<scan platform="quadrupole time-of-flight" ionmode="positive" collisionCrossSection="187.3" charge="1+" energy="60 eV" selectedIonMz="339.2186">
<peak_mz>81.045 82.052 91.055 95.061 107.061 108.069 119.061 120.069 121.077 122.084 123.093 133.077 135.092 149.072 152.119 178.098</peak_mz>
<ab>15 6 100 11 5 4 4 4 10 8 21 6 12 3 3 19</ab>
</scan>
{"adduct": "[M+H]+", "formula": "C20H26N4O", "smiles": "O=C(NC(c1ccccc1)C1CCC1)N1CCCC(c2ncc[nH]2)C1"}
